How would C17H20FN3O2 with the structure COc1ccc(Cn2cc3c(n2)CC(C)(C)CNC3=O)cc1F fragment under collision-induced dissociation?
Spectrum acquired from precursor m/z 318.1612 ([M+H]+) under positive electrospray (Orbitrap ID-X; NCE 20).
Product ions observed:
m/z 109.0279 = 26, 139.0549 = 246, 318.1612 = 1000
